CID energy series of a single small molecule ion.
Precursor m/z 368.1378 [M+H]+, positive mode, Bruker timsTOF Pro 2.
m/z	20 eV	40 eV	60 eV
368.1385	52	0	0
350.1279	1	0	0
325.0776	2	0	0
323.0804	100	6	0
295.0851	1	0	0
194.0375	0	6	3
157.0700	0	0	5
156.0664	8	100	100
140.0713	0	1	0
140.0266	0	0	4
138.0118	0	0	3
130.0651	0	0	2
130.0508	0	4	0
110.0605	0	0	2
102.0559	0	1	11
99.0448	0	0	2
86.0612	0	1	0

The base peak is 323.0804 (C15H16ClN2O4+) when the collision energy is low and 156.0664 (C7H10NO3+) when it is high.
1. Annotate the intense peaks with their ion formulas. 323.0804 C15H16ClN2O4+; 156.0664 C7H10NO3+; 102.0559 C4H8NO2+
2. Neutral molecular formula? C17H22ClN3O4
3. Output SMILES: CN(C)CCN(CC(=O)O)C(=O)C1CC(=O)N(c2ccccc2Cl)C1
